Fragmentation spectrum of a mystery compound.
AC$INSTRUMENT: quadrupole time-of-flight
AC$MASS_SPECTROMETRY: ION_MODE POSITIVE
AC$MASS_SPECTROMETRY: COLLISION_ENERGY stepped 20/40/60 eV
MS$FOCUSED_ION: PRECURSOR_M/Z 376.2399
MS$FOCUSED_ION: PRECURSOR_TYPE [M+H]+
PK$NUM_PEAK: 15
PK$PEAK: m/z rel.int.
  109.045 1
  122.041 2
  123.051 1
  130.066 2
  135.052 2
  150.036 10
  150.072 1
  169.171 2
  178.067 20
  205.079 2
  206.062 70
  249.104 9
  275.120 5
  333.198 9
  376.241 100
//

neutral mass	375.2322
precursor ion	C21H31FN3O2+
fragments	333.198 C19H26FN2O2+, 249.104 C13H14FN2O2+, 206.062 C11H9FNO2+, 178.067 C10H9FNO+, 150.036 C8H5FNO+
formula	C21H30FN3O2
rdbe	8
groups	amide; lactam; tertiary amine; benzene ring; piperazine; aryl fluoride
smiles	CC(C)(C)CCN1CCN(C(=O)c2cc(N3CCCC3=O)ccc2F)CC1
